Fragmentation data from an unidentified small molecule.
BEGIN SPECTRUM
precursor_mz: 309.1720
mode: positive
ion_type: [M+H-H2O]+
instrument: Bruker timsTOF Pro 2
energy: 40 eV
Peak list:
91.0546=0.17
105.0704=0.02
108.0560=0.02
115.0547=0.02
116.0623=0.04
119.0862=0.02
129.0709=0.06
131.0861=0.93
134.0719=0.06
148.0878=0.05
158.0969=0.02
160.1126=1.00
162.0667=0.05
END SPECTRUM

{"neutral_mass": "326.1743", "precursor_ion": "C18H21N4O+", "formula": "C18H22N4O2", "groups": "urea; benzene ring; indole", "smiles": "o1nc(C)c(CNC(=O)NCCCc2c[nH]c3ccccc23)c1C"}
